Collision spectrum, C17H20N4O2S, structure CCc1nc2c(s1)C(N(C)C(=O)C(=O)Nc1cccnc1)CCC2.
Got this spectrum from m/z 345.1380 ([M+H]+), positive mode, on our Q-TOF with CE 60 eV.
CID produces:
77.039:8 78.034:5 111.027:16 121.040:100 152.053:5 166.070:26
